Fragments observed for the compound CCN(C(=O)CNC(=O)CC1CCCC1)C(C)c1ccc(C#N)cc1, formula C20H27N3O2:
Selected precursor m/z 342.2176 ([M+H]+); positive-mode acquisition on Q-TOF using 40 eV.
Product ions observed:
83.085:19[C6H11+] 94.042:3 103.054:7[C8H7+] 103.087:19[C4H11N2O+] 111.080:19[C7H11O+] 122.037:9 130.066:32[C9H8N+] 137.060:100[C8H9O2+] 140.108:4[C8H14NO+]
